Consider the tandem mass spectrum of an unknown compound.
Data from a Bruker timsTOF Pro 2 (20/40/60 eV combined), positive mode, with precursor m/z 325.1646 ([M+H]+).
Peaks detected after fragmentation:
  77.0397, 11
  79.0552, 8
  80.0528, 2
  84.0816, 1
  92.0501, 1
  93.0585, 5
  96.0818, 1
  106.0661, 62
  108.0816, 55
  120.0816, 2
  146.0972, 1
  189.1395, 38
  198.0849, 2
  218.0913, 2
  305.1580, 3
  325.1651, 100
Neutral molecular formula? C16H19F3N4. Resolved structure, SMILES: Cc1cncc(CN2CCCC(n3ccc(C(F)(F)F)n3)C2)c1.
